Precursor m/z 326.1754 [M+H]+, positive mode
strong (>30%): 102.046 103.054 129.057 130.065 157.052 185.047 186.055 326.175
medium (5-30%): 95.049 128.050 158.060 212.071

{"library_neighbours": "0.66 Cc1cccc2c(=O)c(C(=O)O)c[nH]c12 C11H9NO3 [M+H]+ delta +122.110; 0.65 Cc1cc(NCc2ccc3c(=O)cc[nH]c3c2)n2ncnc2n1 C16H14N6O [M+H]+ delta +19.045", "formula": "C20H23NO3", "fragments": "212.071 C13H10NO2+, 186.055 C11H8NO2+, 185.047 C11H7NO2+, 158.060 C10H8NO+, 157.052 C10H7NO+, 130.065 C9H8N+, 129.057 C9H7N+, 95.049 C6H7O+", "class": "Organoheterocyclic compounds > Quinolines and derivatives > Quinolones and derivatives", "smiles": "COC1CCC(C(=O)c2ccc3nc4c(cc3c2)CCCO4)CC1", "instrument": "Orbitrap ID-X, MSn scans merged into one pseudo-MS2", "collision_energy": "NCE 20/40/60 merged"}
